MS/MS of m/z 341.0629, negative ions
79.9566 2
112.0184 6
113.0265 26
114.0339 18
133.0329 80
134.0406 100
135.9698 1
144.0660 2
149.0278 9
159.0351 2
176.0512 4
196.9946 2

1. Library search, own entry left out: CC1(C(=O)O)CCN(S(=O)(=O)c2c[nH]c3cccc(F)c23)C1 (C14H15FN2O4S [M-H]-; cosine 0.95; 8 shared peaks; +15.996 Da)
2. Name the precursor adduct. [M-H]-
3. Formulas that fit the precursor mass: C15H11FN6OS (+0.8 ppm), C19H16Cl2N2 (+3.3 ppm), C14H15FN2O5S (+4.7 ppm), C19H13ClF2N2 (-9.8 ppm); 113 CHNOPSFCl formulas within 10 ppm
4. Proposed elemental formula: C14H15FN2O5S
5. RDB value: 8
6. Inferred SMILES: O=C(O)CC1COCCN1S(=O)(=O)c1c[nH]c2cccc(F)c12
7. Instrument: Bruker timsTOF Pro 2
8. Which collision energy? 60 eV
9. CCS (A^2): 164.9
